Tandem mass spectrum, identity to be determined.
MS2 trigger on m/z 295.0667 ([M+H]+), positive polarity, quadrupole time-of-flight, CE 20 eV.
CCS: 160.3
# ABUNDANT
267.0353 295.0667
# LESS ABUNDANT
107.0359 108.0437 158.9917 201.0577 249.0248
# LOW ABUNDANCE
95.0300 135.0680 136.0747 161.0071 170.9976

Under [M+H]+, neutral M equals 295.0667 - 1.0073 = 294.0594 Da.
Of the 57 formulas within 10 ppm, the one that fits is C12H11FN4O2S (+2.5 ppm, RDBE 9).
Fragment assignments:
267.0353 C10H8FN4O2S+, loss of ethylene (C2H4)
249.0248 C10H6FN4OS+, loss of C2H6O
158.9917 C6H4FO2S+, loss of C6H8N4
Verdict: CCn1ncc(C#N)c1NS(=O)(=O)c1ccccc1F (formula C12H11FN4O2S).
